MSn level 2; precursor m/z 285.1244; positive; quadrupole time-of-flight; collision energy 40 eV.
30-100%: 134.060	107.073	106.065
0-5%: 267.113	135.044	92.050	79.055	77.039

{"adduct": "[M+H]+", "neutral_mass": "284.1161", "precursor_ion": "C16H17N2O3+", "fragments": "134.060 C8H8NO+; 107.073 C7H9N+; 106.065 C7H8N+", "diagnostic_ions": "77.039 = phenyl", "formula": "C16H16N2O3", "rdbe": "10", "groups": "carboxylic acid; amide; benzene ring; pyridine", "smiles": "Cc1ccc(CC(=O)Nc2ccc(C(=O)O)c(C)c2)cn1"}
